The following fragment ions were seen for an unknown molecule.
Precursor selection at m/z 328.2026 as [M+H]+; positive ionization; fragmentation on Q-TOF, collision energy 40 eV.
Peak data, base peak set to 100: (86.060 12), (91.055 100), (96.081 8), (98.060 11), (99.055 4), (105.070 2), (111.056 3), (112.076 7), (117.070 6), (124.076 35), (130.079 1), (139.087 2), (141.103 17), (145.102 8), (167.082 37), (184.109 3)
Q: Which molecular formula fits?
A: C19H25N3O2
Q: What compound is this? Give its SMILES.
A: O=C(NC(CC1CC1)c1ccccc1)N1CC(N2CCCC2=O)C1
